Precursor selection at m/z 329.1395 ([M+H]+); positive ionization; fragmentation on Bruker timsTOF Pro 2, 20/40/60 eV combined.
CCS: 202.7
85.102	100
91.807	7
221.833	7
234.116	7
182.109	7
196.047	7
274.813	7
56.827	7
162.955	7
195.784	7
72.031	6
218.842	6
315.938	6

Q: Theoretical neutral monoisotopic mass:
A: 328.1336
Q: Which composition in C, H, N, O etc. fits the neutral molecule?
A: C17H17FN4O2
Q: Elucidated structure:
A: c1c(C(=O)NCC2CCCOC2c2cn[nH]c2)ccc(F)c1C#N
